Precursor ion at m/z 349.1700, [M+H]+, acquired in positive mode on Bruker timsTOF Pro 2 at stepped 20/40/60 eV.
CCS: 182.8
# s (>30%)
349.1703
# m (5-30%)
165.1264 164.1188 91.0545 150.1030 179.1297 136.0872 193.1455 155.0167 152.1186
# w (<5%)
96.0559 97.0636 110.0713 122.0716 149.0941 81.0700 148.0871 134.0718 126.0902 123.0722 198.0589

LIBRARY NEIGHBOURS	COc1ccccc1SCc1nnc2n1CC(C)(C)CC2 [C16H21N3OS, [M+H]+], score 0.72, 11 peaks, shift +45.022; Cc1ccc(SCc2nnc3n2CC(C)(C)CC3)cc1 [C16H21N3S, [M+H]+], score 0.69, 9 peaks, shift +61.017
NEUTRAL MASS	348.1620
CANDIDATE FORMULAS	C25H20N2 (+0.2 ppm), C12H27F2N2O5P (+0.5 ppm), C17H24N4O2S (+2.1 ppm), C24H25Cl (-5.0 ppm), C12H24F4N4OS (+5.8 ppm); 57 CHNOPSFCl formulas within 10 ppm
FORMULA	C17H24N4O2S
FRAGMENTS	179.1297 C9H15N4+; 164.1188 C9H14N3+; 150.1030 C8H12N3+; 136.0872 C7H10N3+; 91.0545 C7H7+
GROUPS	sulfonamide; benzene ring
SMILES	Cc1ccc(S(=O)(=O)N(C)Cc2nnc3n2CC(C)(C)CC3)cc1
